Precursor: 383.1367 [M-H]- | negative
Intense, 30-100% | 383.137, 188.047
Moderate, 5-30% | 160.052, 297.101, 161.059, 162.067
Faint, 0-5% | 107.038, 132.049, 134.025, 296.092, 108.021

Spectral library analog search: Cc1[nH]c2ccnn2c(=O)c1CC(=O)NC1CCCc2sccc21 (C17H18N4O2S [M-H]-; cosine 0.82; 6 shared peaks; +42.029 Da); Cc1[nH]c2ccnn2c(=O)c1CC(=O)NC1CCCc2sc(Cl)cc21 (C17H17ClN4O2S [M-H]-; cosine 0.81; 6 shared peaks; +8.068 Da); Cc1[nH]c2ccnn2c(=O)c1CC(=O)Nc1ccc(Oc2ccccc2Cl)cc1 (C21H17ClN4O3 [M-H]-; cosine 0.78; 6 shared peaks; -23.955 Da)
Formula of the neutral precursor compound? C19H20N4O5
Annotate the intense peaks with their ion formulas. 297.101 C15H13N4O3-; 188.047 C9H6N3O2-; 160.052 C8H6N3O-
Degree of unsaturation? 12
Which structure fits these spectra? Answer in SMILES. n1ccc2[nH]c(C)c(CC(=O)Nc3ccc(OCCCC(=O)O)cc3)c(=O)n12
Compound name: 4-[4-(2-{5-methyl-7-oxo-4H,7H-pyrazolo[1,5-a]pyrimidin-6-yl}acetamido)phenoxy]butanoic acid
MS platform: Bruker timsTOF Pro 2
CE: stepped 20/40/60 eV
Collision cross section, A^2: 182.6
